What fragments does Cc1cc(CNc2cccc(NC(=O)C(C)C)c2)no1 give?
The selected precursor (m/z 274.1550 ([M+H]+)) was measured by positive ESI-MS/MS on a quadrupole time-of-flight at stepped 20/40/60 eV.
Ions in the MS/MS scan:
93.058:81[C6H7N+] 108.069:209[C6H8N2+] 121.077:293[C7H9N2+] 178.111:60[C10H14N2O+] 191.119:999[C11H15N2O+] 204.114:149[C11H14N3O+] 256.145:52[C15H18N3O+] 274.156:58[C15H20N3O2+]
